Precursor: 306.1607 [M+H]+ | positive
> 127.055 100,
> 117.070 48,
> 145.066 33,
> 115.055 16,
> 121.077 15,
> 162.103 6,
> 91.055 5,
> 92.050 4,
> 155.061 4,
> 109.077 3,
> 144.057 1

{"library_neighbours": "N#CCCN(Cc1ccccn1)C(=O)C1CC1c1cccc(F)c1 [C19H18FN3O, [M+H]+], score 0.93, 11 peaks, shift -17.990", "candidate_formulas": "C19H19N3O (+2.0 ppm), C9H20FN9S (-4.0 ppm), C14H19F4N3 (+6.3 ppm), C14H25FNO3P (-7.2 ppm), C8H21F2N5O5 (+7.7 ppm); 23 CHNOPSFCl formulas within 10 ppm", "formula": "C19H19N3O", "diagnostic_ions": "91.055 = benzyl/tropylium", "smiles": "N#CCCN(Cc1ccccn1)C(=O)C1CC1c1ccccc1", "instrument": "Bruker timsTOF Pro 2", "collision_energy": "40 eV", "ccs": "172.3"}
